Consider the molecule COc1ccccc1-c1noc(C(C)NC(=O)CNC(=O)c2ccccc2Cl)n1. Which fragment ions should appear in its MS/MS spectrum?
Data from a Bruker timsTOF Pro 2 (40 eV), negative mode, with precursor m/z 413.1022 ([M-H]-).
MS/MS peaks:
MAJOR, >30%: 226.062, 194.001, 150.031, 150.011, 125.036, 99.020. MODERATE, 5-30%: 262.041, 194.007, 150.035, 122.036, 85.040.
CCS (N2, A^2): 202.0
